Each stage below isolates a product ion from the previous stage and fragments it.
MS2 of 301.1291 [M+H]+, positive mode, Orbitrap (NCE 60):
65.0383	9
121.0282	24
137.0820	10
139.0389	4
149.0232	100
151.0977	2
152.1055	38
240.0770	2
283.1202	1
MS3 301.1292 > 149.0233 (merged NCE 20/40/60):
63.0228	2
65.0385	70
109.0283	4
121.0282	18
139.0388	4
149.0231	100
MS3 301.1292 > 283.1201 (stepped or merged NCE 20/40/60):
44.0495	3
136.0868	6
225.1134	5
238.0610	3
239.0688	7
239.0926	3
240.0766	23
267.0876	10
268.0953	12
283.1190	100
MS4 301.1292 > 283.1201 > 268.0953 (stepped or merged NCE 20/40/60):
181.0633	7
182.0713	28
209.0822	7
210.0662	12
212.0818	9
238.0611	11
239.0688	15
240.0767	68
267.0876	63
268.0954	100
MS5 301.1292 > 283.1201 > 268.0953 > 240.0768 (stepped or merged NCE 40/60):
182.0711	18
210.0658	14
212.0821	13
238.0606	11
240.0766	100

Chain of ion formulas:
C15H17N4O3+ -(C7H12N4)-> C8H5O3+
C15H17N4O3+ -(H2O)-> C15H15N4O2+ -(CH3)-> C14H12N4O2+ -(CH2N)-> C13H10N3O2+
{"formula": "C15H16N4O3", "smiles": "c1cc2c(cc1C(=O)NCc1ccnc(N(C)C)n1)OCO2"}
